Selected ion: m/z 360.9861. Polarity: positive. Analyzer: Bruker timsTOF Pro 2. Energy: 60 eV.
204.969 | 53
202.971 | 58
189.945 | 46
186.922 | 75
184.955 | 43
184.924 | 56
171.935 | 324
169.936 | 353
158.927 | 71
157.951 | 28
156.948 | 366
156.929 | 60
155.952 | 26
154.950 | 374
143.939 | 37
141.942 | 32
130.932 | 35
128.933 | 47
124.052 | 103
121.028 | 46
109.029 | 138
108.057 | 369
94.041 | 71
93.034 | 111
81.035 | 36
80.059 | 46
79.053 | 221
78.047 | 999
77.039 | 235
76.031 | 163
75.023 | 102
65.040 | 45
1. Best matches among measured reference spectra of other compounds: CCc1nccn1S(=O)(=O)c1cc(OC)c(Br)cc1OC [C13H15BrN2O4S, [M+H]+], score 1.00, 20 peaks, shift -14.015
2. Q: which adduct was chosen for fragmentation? [M+H]+
3. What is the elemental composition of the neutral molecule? C12H13BrN2O4S
4. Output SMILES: COc1cc(S(=O)(=O)n2ccnc2C)c(OC)cc1Br
5. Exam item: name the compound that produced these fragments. 1-(4-bromo-2,5-dimethoxybenzenesulfonyl)-2-methyl-1H-imidazole
